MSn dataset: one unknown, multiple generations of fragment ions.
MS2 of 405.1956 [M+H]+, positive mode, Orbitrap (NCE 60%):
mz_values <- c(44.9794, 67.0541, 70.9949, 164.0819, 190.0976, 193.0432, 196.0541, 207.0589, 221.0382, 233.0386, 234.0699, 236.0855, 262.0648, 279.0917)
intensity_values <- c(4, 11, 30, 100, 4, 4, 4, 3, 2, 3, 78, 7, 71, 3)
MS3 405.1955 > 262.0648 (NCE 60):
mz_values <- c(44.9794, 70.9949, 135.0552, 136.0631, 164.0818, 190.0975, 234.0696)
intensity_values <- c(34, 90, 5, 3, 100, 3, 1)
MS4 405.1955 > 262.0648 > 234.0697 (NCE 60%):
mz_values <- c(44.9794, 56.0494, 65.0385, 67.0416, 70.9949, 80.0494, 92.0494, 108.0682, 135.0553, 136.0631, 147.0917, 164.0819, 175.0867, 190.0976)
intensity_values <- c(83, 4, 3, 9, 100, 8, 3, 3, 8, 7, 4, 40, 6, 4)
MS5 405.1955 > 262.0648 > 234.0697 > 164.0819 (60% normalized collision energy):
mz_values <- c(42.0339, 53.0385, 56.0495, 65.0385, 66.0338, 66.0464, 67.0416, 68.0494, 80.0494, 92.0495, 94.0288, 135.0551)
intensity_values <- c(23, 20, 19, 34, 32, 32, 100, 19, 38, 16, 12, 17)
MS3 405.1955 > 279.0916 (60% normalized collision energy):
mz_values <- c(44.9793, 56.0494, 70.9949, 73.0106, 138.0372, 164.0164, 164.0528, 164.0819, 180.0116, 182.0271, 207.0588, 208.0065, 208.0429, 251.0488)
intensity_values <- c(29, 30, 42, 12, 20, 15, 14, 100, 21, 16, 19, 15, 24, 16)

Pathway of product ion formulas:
C20H29N4O3S+ -(C8H17NO)-> C12H12N3O2S+ -(CO)-> C11H12N3OS+
Q: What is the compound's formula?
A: C20H28N4O3S
Q: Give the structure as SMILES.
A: Cc1nc(-c2c(C)c(C)nn(C)c2=O)sc1C(=O)NCC(O)C1CCCCC1
